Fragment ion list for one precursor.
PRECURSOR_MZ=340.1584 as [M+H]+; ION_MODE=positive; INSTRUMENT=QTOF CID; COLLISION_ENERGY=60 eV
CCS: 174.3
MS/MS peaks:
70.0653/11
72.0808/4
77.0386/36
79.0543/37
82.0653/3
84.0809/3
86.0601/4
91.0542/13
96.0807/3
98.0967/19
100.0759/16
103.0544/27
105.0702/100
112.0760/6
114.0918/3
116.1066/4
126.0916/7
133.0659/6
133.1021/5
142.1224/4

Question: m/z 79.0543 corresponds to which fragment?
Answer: C6H7+
Question: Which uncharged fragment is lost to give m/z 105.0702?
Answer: C9H17NO4S
Question: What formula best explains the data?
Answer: C17H25NO4S
Question: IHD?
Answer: 6
Question: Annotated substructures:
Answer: amide, sulfone, benzene ring, morpholine
Question: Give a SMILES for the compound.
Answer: Cc1ccc(S(=O)(=O)C(C)C(=O)N2CC(C)OC(C)C2)c(C)c1
